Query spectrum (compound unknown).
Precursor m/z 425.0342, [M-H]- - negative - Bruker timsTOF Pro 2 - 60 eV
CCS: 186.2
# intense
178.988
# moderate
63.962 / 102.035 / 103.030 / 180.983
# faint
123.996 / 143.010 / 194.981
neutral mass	426.0417
precursor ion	C19H13ClF3N2O2S-
fragments	178.988 C7H3ClF3-, 103.030 C6H3N2-, 102.035 C7H4N-, 63.962 O2S-
formula	C19H14ClF3N2O2S
rdbe	12
groups	sulfonamide; benzene ring; pyridine; trifluoromethyl; aryl chloride
smiles	O=S(=O)(NC(c1ccccc1)c1ccccn1)c1ccc(Cl)cc1C(F)(F)F
name	4-chloro-N-[phenyl(pyridin-2-yl)methyl]-2-(trifluoromethyl)benzene-1-sulfonamide
